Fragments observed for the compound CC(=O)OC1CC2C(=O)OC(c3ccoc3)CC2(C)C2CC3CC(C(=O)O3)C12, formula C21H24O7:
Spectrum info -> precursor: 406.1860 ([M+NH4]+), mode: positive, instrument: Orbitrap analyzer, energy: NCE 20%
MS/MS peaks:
mz:145.1014 ab:4
mz:147.1162 ab:4
mz:189.0898 ab:4
mz:235.0958 ab:4
mz:275.1279 ab:15
mz:283.1329 ab:8
mz:311.1277 ab:13
mz:329.1381 ab:100
mz:347.1487 ab:92
